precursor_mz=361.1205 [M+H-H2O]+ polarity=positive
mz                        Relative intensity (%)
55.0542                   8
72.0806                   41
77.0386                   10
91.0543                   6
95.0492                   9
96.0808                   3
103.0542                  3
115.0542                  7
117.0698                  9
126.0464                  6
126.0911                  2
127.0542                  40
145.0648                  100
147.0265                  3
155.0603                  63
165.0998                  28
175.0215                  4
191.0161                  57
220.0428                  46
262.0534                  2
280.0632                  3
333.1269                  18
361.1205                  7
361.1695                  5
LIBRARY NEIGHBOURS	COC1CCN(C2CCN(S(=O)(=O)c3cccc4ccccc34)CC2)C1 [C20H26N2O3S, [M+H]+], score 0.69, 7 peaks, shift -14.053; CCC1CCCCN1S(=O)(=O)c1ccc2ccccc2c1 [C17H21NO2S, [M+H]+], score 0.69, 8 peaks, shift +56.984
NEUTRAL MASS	378.1249
FORMULA	C18H22N2O5S
FRAGMENTS	220.0428 C11H10NO2S+; 191.0161 C10H7O2S+; 72.0806 C4H10N+
DIAGNOSTIC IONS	77.0386 = phenyl
SMILES	CC(C)(CNC(=O)CCNS(=O)(=O)c1ccc2ccccc2c1)C(=O)O
INSTRUMENT	Orbitrap ID-X, MSn scans merged into one pseudo-MS2
COLLISION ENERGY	merged NCE 20/30/40/60
